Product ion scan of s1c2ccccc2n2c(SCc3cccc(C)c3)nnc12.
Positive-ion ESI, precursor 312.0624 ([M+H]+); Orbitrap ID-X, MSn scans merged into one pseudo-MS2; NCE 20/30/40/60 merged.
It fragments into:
m/z|Abundance|assignment
51.023|0.25|
53.039|0.05|
65.038|0.04|
77.038|0.28|C6H5+
79.054|0.23|C6H7+
95.049|0.16|
103.054|0.12|C8H7+
105.070|1.00|C8H9+
312.062|0.11|C16H14N3S2+
